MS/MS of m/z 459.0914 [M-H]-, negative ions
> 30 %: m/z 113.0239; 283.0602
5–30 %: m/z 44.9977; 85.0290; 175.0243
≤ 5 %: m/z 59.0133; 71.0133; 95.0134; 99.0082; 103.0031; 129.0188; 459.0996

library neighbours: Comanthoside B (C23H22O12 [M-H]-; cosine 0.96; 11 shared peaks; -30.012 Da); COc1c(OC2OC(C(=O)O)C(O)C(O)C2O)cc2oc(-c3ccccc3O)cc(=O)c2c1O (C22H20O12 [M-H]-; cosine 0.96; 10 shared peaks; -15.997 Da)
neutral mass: 460.1006
formula: C22H20O11
precursor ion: C22H19O11-
neutral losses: C6H8O6 (an anhydro-hexuronic acid) to 283.0602
class: Flavonoids / Flavonoid glycosides
np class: Shikimates and Phenylpropanoids / Flavonoids / Flavones
groups: carboxylic acid, phenol, alcohol, methoxy, glycoside, benzene ring
smiles: COc1c(OC2OC(C(=O)O)C(O)C(O)C2O)cc2oc(-c3ccccc3)cc(=O)c2c1O
name: oroxylin A glucuronide
main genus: Scutellaria
instrument: Orbitrap ID-X
collision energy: NCE 20%
